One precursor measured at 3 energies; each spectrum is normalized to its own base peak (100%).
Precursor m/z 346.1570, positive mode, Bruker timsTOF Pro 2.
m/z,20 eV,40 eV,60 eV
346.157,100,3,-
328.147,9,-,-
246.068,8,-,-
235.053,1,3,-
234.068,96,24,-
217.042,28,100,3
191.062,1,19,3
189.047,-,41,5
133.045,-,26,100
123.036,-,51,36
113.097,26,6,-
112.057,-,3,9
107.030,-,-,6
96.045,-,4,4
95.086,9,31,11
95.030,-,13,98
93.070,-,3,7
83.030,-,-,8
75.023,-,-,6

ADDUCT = [M+H]+
FORMULA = C18H20FN3O3
SMILES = CC1(CNC(=O)c2ccc(=O)n(-c3ccccc3F)n2)CCCCO1
